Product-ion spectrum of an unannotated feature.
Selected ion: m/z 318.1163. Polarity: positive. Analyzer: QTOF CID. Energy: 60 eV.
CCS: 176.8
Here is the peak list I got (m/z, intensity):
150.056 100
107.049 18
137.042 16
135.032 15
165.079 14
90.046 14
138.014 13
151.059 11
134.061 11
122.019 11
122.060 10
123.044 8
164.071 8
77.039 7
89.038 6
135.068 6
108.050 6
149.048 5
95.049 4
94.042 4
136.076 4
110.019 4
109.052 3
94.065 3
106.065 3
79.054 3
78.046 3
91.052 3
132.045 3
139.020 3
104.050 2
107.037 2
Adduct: [M+H]+. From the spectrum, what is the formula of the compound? C17H19NO3S. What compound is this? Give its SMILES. COc1ccc2c(c1)N(Cc1ccc(S(C)=O)cc1)CCO2.
